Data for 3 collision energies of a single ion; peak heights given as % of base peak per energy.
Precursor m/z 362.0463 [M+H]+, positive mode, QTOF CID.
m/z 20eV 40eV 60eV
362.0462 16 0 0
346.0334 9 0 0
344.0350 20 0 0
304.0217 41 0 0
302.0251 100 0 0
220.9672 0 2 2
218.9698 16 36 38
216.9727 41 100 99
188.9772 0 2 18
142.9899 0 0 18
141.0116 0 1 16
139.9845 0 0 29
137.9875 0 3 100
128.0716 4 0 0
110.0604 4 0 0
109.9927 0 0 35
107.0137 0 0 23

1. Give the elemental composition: C14H16ClNO6S
2. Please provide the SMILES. CS(=O)(=O)c1ccc(Cl)c(C(=O)N2CCOC(CC(=O)O)C2)c1
